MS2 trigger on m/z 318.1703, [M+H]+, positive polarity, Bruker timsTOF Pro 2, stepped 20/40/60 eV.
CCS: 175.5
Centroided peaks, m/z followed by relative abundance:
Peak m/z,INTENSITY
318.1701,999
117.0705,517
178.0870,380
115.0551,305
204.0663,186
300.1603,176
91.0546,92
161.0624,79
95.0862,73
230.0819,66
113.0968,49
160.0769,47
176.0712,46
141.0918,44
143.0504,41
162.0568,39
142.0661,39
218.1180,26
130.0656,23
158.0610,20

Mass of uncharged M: 317.1627. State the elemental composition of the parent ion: C18H24NO4+. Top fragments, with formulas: 300.1603 C18H22NO3+, 204.0663 C11H10NO3+, 178.0870 C10H12NO2+, 161.0624 C10H9O2+, 117.0705 C9H9+, 115.0551 C9H7+, 95.0862 C7H11+, 91.0546 C7H7+. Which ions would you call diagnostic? 91.0546 = benzyl/tropylium. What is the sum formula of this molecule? C18H23NO4. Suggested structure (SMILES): CCC1OCCCC1C(=O)N1CCc2c(cccc2C(=O)O)C1.
